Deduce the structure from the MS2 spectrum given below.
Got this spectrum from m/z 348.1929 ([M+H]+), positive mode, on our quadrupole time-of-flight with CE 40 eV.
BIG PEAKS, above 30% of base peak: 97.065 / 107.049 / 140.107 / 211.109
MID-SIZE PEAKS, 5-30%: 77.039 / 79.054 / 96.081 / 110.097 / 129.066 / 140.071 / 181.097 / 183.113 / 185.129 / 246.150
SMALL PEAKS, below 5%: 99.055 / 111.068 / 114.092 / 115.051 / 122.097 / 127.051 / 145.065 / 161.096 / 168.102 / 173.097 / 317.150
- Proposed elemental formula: C18H25N3O4
- Proposed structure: C1CC2(CCO1)CN(C(C)C(=O)NC(=O)NC)Cc1ccccc1O2
